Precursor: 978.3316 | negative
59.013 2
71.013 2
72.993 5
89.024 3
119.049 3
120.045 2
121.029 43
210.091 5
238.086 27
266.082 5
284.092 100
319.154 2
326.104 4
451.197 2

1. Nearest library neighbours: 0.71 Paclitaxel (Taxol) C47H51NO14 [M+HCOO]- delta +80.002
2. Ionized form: [M+Cl]-
3. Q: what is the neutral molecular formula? C50H57NO17
4. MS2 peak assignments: 284.092 C16H14NO4-; 238.086 C15H12NO2-; 121.029 C7H5O2-
5. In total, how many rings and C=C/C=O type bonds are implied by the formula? 23
6. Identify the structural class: Prenol lipids
7. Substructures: ester, amide, ketone, alcohol, glycoside, benzene ring
8. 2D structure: CC(=O)OC12COC1CC(OC1OCC(O)C(O)C1O)C1(C)C(=O)C(O)C3=C(C)C(OC(=O)C(O)C(NC(=O)c4ccccc4)c4ccccc4)CC(O)(C(OC(=O)c4ccccc4)C21)C3(C)C
9. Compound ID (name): 10-Deacetyl-7-xylosyl Paclitaxel
10. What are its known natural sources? Taxus cuspidata, Taxus baccata, among others
11. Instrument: Orbitrap ID-X
12. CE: stepped or merged NCE 20/30/60
